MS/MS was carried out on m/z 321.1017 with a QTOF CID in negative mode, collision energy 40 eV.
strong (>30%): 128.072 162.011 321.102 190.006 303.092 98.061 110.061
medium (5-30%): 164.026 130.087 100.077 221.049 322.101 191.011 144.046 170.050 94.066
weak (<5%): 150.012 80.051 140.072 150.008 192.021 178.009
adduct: [M-H]-
formula: C16H19ClN2O3
precursor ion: C16H18ClN2O3-
fragments: 303.092 C16H16ClN2O2-, 190.006 C10H5ClNO-, 164.026 C9H7ClN-, 162.011 C9H5ClN-, 130.087 C6H12NO2-, 128.072 C6H10NO2-, 110.061 C6H8NO-, 98.061 C5H8NO-
groups: amide; alcohol; benzene ring; indole; piperidine; aryl chloride
smiles: O=C(Cc1c[nH]c2cccc(Cl)c12)N1CCCC(O)(CO)C1
name: 2-(4-chloro-1H-indol-3-yl)-1-[3-hydroxy-3-(hydroxymethyl)piperidin-1-yl]ethan-1-one
